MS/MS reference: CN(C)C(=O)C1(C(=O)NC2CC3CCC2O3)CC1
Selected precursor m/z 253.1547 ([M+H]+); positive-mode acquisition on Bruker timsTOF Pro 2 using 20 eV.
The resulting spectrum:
S, > 30 %: 140.072, 208.098, 253.155
M, 5–30 %: 97.029, 97.065, 114.056, 190.087, 235.145
W, ≤ 5 %: 72.045, 79.055, 95.050
